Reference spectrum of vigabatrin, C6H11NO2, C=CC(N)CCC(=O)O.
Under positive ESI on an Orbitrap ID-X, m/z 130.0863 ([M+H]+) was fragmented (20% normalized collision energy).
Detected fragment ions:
msms <- data.frame(mz = c(43.018, 67.054, 71.049, 95.049, 113.059),
  intensity = c(2, 9, 100, 3, 26),
  annotation = c("C2H3O+", "C5H7+", "C4H7O+", "C6H7O+", "C6H9O2+"))
